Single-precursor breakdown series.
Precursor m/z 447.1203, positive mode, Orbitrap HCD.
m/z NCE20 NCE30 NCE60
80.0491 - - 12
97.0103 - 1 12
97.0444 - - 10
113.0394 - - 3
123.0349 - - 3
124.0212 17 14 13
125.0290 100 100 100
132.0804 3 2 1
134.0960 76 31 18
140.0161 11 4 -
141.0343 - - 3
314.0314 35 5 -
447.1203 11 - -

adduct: [M+H]+
fragments: 314.0314 C13H13FNO3S2+; 140.0161 C6H6NOS+; 134.0960 C9H12N+; 125.0290 C6H7NS+; 124.0212 C6H6NS+; 97.0103 C5H5S+
formula: C22H23FN2O3S2
smiles: COc1ccc(F)cc1S(=O)(=O)NCC(c1cccs1)N1CCc2ccccc2C1
